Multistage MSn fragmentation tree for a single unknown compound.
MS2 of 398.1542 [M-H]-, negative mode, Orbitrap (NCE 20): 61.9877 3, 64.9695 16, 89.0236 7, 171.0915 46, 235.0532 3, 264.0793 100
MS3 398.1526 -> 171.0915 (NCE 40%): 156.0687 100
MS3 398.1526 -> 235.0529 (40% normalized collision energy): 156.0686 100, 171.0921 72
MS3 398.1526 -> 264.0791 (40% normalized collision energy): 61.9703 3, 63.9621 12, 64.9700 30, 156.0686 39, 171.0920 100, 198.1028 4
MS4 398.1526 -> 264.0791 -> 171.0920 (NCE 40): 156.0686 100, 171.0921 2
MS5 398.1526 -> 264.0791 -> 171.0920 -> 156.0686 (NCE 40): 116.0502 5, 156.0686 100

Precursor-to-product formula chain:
C21H24N3O3S- -(C10H13NO3S)-> C11H11N2-
Formula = C21H25N3O3S
Smiles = COc1ccc(CCS(=O)(=O)NCCc2ccc(-c3ccnn3C)cc2)cc1
